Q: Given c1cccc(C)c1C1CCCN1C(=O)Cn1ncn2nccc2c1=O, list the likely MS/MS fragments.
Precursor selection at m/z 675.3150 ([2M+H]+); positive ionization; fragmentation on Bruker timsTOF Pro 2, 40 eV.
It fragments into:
* 145.1015 7 C11H13+
* 149.0479 3
* 162.1279 12 C11H16N+
* 177.0405 23 C7H5N4O2+
* 338.1619 100 C18H20N5O2+
Collision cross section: 239.9
